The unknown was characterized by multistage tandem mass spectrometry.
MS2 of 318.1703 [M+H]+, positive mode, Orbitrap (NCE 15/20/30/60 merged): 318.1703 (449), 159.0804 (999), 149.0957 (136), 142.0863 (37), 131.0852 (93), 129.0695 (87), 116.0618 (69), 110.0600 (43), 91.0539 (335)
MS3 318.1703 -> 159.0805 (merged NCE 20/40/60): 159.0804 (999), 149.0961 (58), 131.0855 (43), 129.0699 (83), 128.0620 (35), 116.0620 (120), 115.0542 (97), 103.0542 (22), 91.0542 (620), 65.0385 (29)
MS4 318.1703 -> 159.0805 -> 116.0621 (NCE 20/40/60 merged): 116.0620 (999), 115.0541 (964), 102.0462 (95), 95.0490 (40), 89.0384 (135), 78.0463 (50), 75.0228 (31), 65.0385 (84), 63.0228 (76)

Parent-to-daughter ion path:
C18H24NO4+ -(C7H13NO3)-> C11H11O+ -(C2H3O)-> C9H8+
{"formula": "C18H23NO4", "smiles": "COCC1(C(=O)O)CCN(C(=O)c2ccc3c(c2)CCCC3)C1"}
